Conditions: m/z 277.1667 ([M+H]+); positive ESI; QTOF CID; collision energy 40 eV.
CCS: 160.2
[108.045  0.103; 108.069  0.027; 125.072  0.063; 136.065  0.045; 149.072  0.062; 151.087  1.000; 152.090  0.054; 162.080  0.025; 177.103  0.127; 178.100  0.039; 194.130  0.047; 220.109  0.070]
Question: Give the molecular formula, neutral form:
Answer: C14H20N4O2
Question: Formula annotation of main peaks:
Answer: 220.109 C11H14N3O2+, 177.103 C10H13N2O+, 151.087 C8H11N2O+, 125.072 C6H9N2O+, 108.045 C6H6NO+
Question: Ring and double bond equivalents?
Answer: 7
Question: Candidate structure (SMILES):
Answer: C=CCNC(=O)N1CCN(c2cc(OC)ccn2)CC1
